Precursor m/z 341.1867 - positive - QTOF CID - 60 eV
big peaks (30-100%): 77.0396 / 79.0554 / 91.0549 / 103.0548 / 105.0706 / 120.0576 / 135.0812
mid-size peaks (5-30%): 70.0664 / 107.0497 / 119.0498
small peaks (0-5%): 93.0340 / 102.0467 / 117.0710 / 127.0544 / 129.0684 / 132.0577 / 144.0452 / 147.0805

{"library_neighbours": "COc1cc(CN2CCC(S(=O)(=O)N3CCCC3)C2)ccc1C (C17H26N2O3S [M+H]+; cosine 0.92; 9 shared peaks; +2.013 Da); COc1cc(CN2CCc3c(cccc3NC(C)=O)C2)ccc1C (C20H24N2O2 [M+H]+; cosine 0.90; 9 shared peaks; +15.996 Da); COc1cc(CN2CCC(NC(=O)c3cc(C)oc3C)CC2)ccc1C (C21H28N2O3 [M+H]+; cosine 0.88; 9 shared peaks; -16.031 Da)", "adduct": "[M+H]+", "candidate_formulas": "C20H24N2O3 (+2.1 ppm), C18H26F2N2S (+2.8 ppm), C19H29ClO3 (-3.2 ppm), C10H22F2N8O3 (+3.3 ppm); 41 CHNOPSFCl formulas within 10 ppm", "formula": "C20H24N2O3", "diagnostic_ions": "91.0549 = benzyl/tropylium, 77.0396 = phenyl, 70.0664 = pyrrolinium (proline/pyrrolidine immonium)", "smiles": "COc1cc(CNC(=O)N2CCC(Oc3ccccc3)C2)ccc1C"}
